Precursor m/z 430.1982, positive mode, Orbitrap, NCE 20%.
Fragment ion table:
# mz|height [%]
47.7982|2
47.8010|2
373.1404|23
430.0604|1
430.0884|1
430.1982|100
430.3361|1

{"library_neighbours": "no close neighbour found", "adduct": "[M+H]+", "candidate_formulas": "C23H23N7O2 (-0.9 ppm), C13H29F2N9OS2 (+1.1 ppm), C18H23F4N7O (+2.1 ppm), C21H22F3N7 (+4.8 ppm); 63 CHNOPSFCl formulas within 5 ppm", "formula": "C23H23N7O2", "smiles": "CN1CCN(c2nc(Nc3ccc4c(c3)OCO4)c3cnn(-c4ccccc4)c3n2)CC1", "name": "N-(2H-1,3-benzodioxol-5-yl)-6-(4-methylpiperazin-1-yl)-1-phenyl-1H-pyrazolo[3,4-d]pyrimidin-4-amine"}
